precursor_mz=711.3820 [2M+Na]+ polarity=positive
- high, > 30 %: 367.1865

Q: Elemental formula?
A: C17H24N6O2
Q: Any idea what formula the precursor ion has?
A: C34H48N12NaO4+
Q: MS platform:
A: Bruker timsTOF Pro 2
Q: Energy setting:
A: 20 eV
Q: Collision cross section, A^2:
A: 262.6
